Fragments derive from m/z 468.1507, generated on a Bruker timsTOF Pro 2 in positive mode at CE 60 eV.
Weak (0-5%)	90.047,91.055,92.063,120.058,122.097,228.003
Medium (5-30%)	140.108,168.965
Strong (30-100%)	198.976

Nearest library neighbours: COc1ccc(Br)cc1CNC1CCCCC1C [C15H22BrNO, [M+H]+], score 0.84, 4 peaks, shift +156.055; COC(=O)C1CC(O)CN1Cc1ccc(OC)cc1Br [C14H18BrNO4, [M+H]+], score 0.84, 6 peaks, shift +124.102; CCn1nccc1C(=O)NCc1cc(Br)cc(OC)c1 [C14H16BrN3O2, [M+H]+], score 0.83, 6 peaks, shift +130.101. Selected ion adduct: [M+H]+. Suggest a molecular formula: C21H30BrN3O4. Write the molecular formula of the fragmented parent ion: C21H31BrN3O4+. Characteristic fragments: 91.055 = benzyl/tropylium. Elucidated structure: CNC(=O)CN(Cc1cc(OC)ccc1Br)C(=O)CCC1CCN(C(C)=O)CC1.
